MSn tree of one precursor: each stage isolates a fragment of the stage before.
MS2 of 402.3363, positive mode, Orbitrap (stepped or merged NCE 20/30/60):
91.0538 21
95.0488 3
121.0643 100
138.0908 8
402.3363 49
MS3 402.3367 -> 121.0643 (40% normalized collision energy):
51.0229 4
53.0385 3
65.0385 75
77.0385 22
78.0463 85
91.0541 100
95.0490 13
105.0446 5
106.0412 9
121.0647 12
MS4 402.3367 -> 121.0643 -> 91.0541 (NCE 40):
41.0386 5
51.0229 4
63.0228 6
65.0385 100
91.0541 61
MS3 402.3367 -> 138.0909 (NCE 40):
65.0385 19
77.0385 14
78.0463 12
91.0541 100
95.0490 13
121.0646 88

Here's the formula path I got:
C26H44NO2+ -(C18H35NO)-> C8H9O+ -(CH2O)-> C7H7+
C26H44NO2+ -(C18H32O)-> C8H12NO+
1. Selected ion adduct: [M+H]+
2. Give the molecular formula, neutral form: C26H43NO2
3. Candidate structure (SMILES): CCCCCCCCC=CCCCCCCCC(=O)NCc1cccc(OC)c1
4. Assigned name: (9Z)-N-[(3-Methoxyphenyl)methyl]-9-octadecenamide
5. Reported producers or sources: Lepidium meyenii
